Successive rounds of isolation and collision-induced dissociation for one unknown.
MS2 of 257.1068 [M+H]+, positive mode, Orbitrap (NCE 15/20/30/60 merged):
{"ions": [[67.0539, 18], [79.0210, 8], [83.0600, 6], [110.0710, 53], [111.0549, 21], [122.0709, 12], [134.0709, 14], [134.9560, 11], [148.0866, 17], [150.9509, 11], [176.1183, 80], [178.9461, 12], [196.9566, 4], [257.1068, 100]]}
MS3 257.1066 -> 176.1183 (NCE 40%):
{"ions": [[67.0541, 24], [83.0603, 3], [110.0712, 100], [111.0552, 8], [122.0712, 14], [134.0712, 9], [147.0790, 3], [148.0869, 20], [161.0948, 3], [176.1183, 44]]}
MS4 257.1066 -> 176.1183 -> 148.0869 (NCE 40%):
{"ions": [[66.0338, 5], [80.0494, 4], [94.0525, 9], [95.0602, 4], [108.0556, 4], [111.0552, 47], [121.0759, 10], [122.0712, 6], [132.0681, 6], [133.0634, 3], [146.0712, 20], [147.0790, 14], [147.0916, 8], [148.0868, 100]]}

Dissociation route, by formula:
C10H17N4O2S+ -(H3NO2S)-> C10H14N3+ -(C2H4)-> C8H10N3+
formula: C10H16N4O2S
smiles: Cc1cnc(NCC2(S(N)(=O)=O)CCC2)nc1
